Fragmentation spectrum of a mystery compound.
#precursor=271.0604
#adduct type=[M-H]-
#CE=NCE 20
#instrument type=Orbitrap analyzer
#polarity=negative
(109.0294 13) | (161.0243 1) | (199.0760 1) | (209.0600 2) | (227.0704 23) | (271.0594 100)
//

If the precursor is [M-H]-, then M = 271.0604 + 1.0073 = 272.0677 Da.
5 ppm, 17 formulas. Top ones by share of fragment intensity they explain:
C10H13ClN4O3 +0.2 ppm, 97%
C9H13N4O4P +0.9 ppm, 97%
C13H14F2O2S -2.1 ppm, 95%
C15H12O5 -2.9 ppm, 100%
Formula C15H12O5 matches the most product ion signal (-2.9 ppm, 10 rings plus double bonds).
Product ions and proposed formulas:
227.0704 C14H11O3-, loss of carbon dioxide (CO2)
109.0294 C6H5O2-, loss of C9H6O3
Q: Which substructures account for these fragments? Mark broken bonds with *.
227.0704 *c1cc(C)cc(O)c1C(*)c1c(O)cccc1O
109.0294 *c1c(O)cccc1O
What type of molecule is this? Organoheterocyclic compounds > Benzofurans > Benzofuranones
Identified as Cc1cc(O)c2c(c1)C(=O)OC2c1c(O)cccc1O (molecular formula C15H12O5).
